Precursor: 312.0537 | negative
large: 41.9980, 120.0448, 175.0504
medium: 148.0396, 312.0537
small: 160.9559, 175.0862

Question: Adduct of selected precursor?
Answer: [M-H]-
Question: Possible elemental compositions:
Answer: C10H12F4N3O2P (+2.1 ppm), C16H12ClN3O2 (-2.6 ppm), C7H14ClFN7O2P (-3.0 ppm), C13H15NO6S (-3.3 ppm), C11H14F3NO4S (+4.5 ppm); 32 CHNOPSFCl formulas within 5 ppm
Question: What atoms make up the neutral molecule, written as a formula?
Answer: C16H12ClN3O2
Question: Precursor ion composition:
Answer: C16H11ClN3O2-
Question: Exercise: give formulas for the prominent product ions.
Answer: 120.0448 C7H6NO-; 41.9980 CNO-
Question: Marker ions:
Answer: 41.9980 = cyanate
Question: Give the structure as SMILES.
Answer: O=C(NCc1nc(-c2ccc(Cl)cc2)no1)c1ccccc1
Question: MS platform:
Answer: Orbitrap ID-X
Question: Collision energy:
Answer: NCE 20
